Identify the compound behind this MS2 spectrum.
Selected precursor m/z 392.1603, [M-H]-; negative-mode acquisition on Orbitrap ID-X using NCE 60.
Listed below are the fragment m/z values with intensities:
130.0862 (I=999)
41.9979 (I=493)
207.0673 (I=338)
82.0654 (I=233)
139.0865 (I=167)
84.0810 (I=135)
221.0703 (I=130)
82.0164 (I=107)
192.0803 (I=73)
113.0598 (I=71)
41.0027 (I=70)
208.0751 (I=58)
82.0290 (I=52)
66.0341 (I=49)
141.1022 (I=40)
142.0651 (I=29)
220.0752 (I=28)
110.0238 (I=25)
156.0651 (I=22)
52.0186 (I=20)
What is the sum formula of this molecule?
C22H23N3O4
Structure, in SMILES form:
CC(C)CC(NC(=O)Cn1nc(-c2cccc3ccccc23)ccc1=O)C(=O)O
